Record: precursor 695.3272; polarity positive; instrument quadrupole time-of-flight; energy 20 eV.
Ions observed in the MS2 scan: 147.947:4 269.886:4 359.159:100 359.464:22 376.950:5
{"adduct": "[2M+Na]+", "formula": "C18H20N6O", "fragments": "359.159 C18H20N6NaO+"}
